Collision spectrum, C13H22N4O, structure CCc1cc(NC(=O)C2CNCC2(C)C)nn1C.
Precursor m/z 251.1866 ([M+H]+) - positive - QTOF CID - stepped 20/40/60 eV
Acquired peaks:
strong (>30%): 126.092 126.104 138.104 251.187
medium (5-30%): 97.066 98.098 110.073 233.177
weak (<5%): 124.051 152.083 222.161
